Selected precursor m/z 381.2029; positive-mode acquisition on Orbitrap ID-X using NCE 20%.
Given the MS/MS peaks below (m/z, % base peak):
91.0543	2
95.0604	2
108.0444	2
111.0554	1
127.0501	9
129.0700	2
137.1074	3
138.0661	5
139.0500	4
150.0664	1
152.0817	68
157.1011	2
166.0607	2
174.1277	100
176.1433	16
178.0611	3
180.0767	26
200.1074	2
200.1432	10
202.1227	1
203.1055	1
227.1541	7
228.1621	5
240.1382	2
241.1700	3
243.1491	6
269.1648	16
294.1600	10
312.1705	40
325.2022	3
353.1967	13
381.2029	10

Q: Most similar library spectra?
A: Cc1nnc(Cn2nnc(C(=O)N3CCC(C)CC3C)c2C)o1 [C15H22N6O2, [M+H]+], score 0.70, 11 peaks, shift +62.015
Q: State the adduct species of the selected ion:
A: [M+H]+
Q: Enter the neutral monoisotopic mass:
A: 380.1961
Q: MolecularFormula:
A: C20H24N6O2
Q: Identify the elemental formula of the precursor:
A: C20H25N6O2+
Q: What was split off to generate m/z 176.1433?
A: C8H7N5O2
Q: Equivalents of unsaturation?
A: 12
Q: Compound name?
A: 4-benzyl-1-{5-methyl-1-[(5-methyl-1,3,4-oxadiazol-2-yl)methyl]-1H-1,2,3-triazole-4-carbonyl}piperidine
Q: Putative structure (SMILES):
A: Cc1nnc(Cn2nnc(C(=O)N3CCC(Cc4ccccc4)CC3)c2C)o1
